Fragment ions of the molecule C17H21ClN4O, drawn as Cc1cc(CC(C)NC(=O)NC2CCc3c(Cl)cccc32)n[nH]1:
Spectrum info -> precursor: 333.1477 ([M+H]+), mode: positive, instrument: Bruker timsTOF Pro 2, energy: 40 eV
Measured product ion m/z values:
-----
95.0614 / 15 (C5H7N2+)
115.0555 / 7 (C9H7+)
116.0629 / 6 (C9H8+)
123.0925 / 100 (C7H11N2+)
140.1191 / 9 (C7H14N3+)
151.0316 / 27 (C9H8Cl+)
166.0983 / 9 (C8H12N3O+)
-----
